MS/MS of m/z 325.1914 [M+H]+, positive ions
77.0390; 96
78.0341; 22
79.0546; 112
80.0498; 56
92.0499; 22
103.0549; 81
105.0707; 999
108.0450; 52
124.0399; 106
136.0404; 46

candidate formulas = C20H24N2O2 (+1.1 ppm), C10H25FN8OS (-4.6 ppm), C13H29FN4S2 (+7.3 ppm), C16H30ClFO3 (-8.1 ppm); 28 CHNOPSFCl formulas within 10 ppm
formula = C20H24N2O2
smiles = Cc1ccc(C2CCCC2N(C)Cc2ncccc2C(=O)O)cc1
instrument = Bruker timsTOF Pro 2
collision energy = 60 eV
ccs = 172.6
